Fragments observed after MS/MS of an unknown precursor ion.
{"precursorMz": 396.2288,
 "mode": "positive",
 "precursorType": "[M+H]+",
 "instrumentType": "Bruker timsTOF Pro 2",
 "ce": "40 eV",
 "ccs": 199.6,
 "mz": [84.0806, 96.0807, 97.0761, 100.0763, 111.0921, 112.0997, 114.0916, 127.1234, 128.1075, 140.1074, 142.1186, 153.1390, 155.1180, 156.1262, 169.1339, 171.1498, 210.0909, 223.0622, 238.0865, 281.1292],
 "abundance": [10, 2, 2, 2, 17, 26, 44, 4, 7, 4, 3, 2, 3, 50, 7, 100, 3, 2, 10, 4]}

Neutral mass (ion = [M+H]+): 396.2288 - 1.0073 = 395.2215 Da.
We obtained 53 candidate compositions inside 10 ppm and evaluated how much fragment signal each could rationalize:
C23H29N3O3 +1.6 ppm, 97%
C13H27F2N9O3 +2.6 ppm, 97%
C15H33N5O5S +3.2 ppm, 98%
C18H30ClN7O +3.8 ppm, 97%
C16H34FN5OS2 +6.7 ppm, 98%
Candidate C23H29N3O3 preferred (+1.6 ppm, RDBE 11); candidates such as C15H33N5O5S achieve the same coverage only with more heteroatom kinds.
Consistent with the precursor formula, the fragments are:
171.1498 C9H19N2O+, loss of C14H11NO2
156.1262 C8H16N2O+, loss of C15H14NO2
114.0916 C6H12NO+, loss of C17H18N2O2
112.0997 C6H12N2+, loss of C17H18NO3
111.0921 C6H11N2+, loss of C17H19NO3
Substructure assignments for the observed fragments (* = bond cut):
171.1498 *CN1CCN(CC(C)O)CC1C
156.1262 *N1CCN(CC(C)O)CC1C
The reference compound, COc1ccc2ccccc2c1-c1cc(CN2CCN(CC(C)O)CC2C)on1, has the formula C23H29N3O3.
